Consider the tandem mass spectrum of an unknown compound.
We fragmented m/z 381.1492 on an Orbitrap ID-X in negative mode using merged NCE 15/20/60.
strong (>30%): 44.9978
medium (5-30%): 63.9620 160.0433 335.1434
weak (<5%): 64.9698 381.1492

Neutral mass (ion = [M+HCOO]-): 381.1492 - 44.9982 = 336.1510 Da.
Considering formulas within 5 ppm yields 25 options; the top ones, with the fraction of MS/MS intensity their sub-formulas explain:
C17H24N2O3S +0.7 ppm, 100%
C15H26F2N2S2 +1.3 ppm, 100%
C10H24N8OS2 -1.3 ppm, 100%
C14H25FN2O4S -2.7 ppm, 100%
Tie-break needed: C17H24N2O3S = C15H26F2N2S2 on fragment coverage. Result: C17H24N2O3S (+0.7 ppm, RDBE 7).
Product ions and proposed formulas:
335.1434 C17H23N2O3S-, loss of formic acid from the adduct (CH2O2)
160.0433 C6H10NO2S-, loss of C12H15NO3
63.9620 O2S-, loss of C18H25N2O3
Proposed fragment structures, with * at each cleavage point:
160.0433 *N1CC2CCS(=O)(=O)C2C1
Our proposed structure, CC(C)c1ccccc1CNC(=O)N1CC2CCS(=O)(=O)C2C1, matches the formula C17H24N2O3S.
